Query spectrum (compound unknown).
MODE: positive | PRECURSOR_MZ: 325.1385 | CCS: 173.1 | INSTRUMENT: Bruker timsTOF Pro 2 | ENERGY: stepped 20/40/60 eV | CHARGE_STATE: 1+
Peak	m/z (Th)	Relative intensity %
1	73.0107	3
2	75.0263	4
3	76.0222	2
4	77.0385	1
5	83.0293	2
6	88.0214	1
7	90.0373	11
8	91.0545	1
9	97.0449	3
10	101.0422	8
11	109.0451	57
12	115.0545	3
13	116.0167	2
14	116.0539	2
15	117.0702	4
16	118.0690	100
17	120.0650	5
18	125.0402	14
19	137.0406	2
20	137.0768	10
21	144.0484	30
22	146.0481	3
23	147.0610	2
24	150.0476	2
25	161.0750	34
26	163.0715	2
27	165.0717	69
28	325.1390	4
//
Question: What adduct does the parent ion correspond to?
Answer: [M+H]+
Question: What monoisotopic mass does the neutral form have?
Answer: 324.1308
Question: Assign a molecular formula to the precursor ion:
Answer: C16H22FN2O2S+
Question: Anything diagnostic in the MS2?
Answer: 109.0451 = fluorobenzyl
Question: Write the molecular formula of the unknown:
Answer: C16H21FN2O2S
Question: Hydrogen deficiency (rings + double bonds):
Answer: 7
Question: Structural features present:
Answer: urea; thioether; benzene ring; aryl fluoride
Question: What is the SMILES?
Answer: O=C(NC1CCCOc2ccc(F)cc21)N1CCCSCC1
